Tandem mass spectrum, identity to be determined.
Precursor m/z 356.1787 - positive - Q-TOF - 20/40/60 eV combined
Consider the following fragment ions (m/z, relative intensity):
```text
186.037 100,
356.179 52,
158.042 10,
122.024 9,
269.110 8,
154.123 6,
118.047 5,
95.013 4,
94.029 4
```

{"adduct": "[M+H]+", "fragments": "186.037 C8H6F2NO2+; 158.042 C7H6F2NO+; 122.024 C6H4NO2+", "formula": "C17H23F2N3O3", "smiles": "C(F)(F)COc1ccc(C(=O)N2CCC(N3CCOCC3)C2C)cn1"}
